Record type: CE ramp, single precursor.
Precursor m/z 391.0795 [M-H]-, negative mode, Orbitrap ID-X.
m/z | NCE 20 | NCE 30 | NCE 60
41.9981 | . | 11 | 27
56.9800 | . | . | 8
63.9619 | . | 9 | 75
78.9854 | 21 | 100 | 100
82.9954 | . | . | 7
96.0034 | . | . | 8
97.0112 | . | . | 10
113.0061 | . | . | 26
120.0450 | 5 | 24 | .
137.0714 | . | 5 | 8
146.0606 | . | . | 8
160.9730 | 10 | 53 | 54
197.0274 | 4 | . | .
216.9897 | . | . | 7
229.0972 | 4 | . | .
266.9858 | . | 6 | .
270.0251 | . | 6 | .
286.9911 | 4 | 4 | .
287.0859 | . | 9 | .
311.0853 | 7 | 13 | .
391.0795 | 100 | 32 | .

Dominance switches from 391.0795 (C18H19N2O4S2-) to 78.9854 (CH3O2S-) across the collision energy range.
Provide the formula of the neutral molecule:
C18H20N2O4S2
In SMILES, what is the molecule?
c1ccccc1C(=O)NC1CCN(C(=O)c2cc(S(C)(=O)=O)cs2)CC1
